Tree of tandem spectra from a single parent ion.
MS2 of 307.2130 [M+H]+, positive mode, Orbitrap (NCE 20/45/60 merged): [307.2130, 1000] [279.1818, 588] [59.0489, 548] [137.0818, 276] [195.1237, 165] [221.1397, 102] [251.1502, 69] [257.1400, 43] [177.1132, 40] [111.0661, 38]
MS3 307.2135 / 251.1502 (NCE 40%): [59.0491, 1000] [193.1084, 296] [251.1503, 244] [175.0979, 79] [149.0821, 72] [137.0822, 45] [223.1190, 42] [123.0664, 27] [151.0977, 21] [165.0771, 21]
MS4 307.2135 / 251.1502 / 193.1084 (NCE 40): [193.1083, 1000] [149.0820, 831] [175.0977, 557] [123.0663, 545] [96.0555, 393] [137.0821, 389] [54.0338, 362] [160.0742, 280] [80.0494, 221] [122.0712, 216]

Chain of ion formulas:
C16H27N4O2+, minus C4H8 gives C12H19N4O2+, minus C3H6O gives C9H13N4O+
formula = C16H26N4O2
smiles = COCCn1c(C2CCC2)nnc1N1CCOC2(CCC2)C1
